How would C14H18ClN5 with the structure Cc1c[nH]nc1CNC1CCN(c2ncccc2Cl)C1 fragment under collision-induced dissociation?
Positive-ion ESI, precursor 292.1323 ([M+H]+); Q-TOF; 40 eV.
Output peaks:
s [over 30%]: m/z 95.061	141.022	181.053
m [5 to 30%]: m/z 111.996	136.088	139.006	145.076	153.022	166.030	170.049	179.038	198.080
